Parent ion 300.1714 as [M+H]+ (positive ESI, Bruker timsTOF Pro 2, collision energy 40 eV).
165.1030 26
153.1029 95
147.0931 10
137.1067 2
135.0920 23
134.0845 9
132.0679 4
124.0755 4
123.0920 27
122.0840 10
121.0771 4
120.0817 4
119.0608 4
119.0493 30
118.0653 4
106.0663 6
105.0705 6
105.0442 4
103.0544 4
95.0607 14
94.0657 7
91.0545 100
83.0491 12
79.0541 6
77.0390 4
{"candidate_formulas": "C12H24F3N3S (-0.6 ppm), C17H21N3O2 (+2.5 ppm), C12H27FNO4P (-6.9 ppm), C12H19F2N7 (-9.6 ppm), C11H26ClN3O4 (+9.8 ppm); 22 CHNOPSFCl formulas within 10 ppm", "formula": "C17H21N3O2", "precursor_ion": "C17H22N3O2+", "fragments": "153.1029 C8H13N2O+, 119.0493 C8H7O+, 91.0545 C7H7+", "smiles": "Cn1nccc1C1OCCC1CNC(=O)C1C=CC=CC=C1"}
